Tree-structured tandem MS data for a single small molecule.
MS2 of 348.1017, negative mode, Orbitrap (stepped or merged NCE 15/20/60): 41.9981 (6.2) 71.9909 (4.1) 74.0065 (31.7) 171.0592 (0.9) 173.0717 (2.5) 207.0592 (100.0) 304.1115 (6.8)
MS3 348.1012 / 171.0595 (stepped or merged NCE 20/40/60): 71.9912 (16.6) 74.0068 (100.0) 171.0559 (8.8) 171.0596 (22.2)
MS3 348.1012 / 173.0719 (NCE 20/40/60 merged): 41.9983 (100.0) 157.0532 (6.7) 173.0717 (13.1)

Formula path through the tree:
C16H18N3O4S-, minus C9H7NO3 gives C7H11N2OS-
C16H18N3O4S-, minus C6H9NO3S gives C10H9N2O-
{"adduct": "[M-H]-", "formula": "C16H19N3O4S", "class": "Organoheterocyclic compounds > Lactams > Beta lactams", "smiles": "N12C(=O)C(NC(=O)C(N)c3ccccc3)C1SC(C)(C)C2C(=O)O", "name": "Ampicillin", "reported_from": "Streptomyces niveus, Streptomyces koyangensis, Streptomyces hygroscopicus and 1 more"}
